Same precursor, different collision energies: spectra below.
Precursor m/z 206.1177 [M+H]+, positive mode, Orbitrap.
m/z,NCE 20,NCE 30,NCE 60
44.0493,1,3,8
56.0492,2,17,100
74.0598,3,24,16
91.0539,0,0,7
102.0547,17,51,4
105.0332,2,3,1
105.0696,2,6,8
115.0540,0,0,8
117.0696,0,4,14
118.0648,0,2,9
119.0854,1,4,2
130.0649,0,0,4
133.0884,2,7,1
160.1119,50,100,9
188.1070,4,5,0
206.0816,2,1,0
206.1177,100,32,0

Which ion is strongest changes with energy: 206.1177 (C12H16NO2+) at the low end, 56.0492 (C3H6N+) at the high end.
Product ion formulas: 160.1119 C11H14N+; 117.0696 C9H9+; 102.0547 C4H8NO2+; 74.0598 C3H8NO+; 56.0492 C3H6N+. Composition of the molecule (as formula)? C12H15NO2. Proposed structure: CC(C(=O)O)N1CCc2ccccc2C1.
